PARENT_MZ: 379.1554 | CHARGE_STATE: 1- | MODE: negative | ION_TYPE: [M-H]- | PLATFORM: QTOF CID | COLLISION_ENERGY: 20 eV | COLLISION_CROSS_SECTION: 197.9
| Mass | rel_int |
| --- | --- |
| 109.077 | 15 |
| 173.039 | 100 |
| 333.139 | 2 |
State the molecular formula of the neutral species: C16H24N6O3S. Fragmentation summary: 173.039 C6H9N2O2S-; 109.077 C6H9N2-. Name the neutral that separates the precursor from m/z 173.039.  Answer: C10H14N4O. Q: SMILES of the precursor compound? Cc1cc(N2CCCC(NS(=O)(=O)c3c[nH]c(C(C)C)n3)C2=O)n(C)n1. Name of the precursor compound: N-[1-(1,3-dimethyl-1H-pyrazol-5-yl)-2-oxopiperidin-3-yl]-2-(propan-2-yl)-1H-imidazole-4-sulfonamide.
